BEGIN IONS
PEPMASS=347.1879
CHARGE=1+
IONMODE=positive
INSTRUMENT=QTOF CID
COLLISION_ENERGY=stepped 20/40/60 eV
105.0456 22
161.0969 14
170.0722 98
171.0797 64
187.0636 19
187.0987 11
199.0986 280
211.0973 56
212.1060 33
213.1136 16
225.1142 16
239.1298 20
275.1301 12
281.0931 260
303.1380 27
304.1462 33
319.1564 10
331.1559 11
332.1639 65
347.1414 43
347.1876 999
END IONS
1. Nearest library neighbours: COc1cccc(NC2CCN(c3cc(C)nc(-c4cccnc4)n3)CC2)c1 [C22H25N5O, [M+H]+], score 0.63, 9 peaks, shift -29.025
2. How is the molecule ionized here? [M+H]+
3. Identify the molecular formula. C21H22N4O
4. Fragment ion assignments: 332.1639 C20H20N4O+, 304.1462 C19H18N3O+, 211.0973 C12H11N4+, 199.0986 C11H11N4+, 170.0722 C10H8N3+
5. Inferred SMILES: n1ccc(-c2nc(C)cc(N3CCC(c4ccc(OC)cc4)C3)n2)cc1
